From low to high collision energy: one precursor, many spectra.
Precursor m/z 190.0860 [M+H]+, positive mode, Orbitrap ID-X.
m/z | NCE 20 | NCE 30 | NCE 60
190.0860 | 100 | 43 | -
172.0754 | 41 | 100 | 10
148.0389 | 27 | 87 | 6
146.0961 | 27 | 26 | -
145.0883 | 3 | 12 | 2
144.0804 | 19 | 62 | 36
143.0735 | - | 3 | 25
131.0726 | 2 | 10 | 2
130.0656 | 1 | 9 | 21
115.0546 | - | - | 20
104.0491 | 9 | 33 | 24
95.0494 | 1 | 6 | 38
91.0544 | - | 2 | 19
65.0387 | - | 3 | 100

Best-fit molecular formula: C11H11NO2
Write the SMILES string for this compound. O=C(O)c1ccc(N2CC=CC2)cc1
